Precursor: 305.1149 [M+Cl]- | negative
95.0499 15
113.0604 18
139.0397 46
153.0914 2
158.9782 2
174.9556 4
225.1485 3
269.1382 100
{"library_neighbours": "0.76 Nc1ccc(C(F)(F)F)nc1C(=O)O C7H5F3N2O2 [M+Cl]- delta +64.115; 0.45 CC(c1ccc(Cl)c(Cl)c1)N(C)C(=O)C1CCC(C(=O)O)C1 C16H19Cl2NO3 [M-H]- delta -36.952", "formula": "C14H22O5", "rdbe": "4", "class": "Pyranones and derivatives", "groups": "alcohol", "smiles": "c1(C)c(O)cc(CC(O)C(C)C(O)C(C)C)oc1=O", "instrument": "Orbitrap ID-X", "collision_energy": "NCE 15/20 merged"}
